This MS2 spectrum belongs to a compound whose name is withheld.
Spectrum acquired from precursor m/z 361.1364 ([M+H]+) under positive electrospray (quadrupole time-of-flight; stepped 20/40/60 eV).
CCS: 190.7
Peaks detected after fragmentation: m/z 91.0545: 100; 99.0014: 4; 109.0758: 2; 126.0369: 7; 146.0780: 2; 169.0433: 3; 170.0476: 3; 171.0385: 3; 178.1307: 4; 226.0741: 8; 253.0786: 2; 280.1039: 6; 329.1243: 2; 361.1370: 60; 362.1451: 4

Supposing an [M+H]+ ion, M works out to 361.1364 - 1.0073 = 360.1291 Da.
Against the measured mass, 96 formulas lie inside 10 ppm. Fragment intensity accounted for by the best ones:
C12H18F2N8OS -0.3 ppm, 95%
C14H16N8O4 -0.9 ppm, 93%
C19H18F2N2O3 +1.6 ppm, 96%
C9H16F4N8O3 +2.7 ppm, 94%
C11H17FN8O5 -4.1 ppm, 95%
The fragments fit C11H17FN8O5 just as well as C19H18F2N2O3, but the true formula is C19H18F2N2O3 (+1.6 ppm, RDBE 11).
Taking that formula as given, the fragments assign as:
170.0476 C10H6N2O+, loss of C9H13F2O2
91.0545 C7H7+, loss of C12H12F2N2O3; benzyl/tropylium
Fragment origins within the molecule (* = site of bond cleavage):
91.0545 *Cc1ccccc1
Identified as O=C(c1cccc(N2CCOC2=O)c1)N(Cc1ccccc1)CC(F)F (molecular formula C19H18F2N2O3).
